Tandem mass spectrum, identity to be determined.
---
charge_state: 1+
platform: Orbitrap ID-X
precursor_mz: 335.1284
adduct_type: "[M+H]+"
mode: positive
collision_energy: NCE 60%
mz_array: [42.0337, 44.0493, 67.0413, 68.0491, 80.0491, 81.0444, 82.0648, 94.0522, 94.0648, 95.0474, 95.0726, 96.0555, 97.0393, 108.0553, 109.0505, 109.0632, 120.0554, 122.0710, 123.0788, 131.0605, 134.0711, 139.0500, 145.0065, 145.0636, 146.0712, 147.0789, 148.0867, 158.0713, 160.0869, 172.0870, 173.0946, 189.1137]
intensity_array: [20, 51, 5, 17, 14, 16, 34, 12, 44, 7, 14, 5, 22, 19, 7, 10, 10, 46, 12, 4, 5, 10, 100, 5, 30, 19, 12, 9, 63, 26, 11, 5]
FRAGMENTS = 172.0870 C10H10N3+; 160.0869 C9H10N3+; 146.0712 C8H8N3+; 145.0065 C4H5N2O2S+; 122.0710 C6H8N3+; 94.0648 C6H8N+; 82.0648 C5H8N+; 44.0493 C2H6N+
FORMULA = C14H18N6O2S
SMILES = Cn1cc(S(=O)(=O)N2CC3CN(c4cnccn4)CC3C2)cn1
